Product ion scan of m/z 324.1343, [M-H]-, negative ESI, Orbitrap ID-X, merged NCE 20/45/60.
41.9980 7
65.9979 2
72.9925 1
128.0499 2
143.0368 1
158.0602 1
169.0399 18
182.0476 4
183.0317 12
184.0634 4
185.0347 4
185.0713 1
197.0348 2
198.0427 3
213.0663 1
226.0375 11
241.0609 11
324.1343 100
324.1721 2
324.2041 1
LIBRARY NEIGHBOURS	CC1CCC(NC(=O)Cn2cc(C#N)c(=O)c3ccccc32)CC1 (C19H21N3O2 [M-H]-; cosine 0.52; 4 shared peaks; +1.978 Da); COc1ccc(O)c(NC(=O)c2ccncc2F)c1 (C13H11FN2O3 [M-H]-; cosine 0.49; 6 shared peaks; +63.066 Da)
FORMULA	C18H19N3O3
FRAGMENTS	185.0347 C10H5N2O2-, 184.0634 C11H8N2O-, 183.0317 C11H5NO2-, 182.0476 C11H6N2O-, 169.0399 C10H5N2O-, 41.9980 CNO-
DIAGNOSTIC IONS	41.9980 = cyanate
RDBE	11
GROUPS	amide; methoxy; benzene ring; pyridine
SMILES	CC(C)(C)c1cc(NC(=O)c2ccnc3ccc(OC)cc23)on1
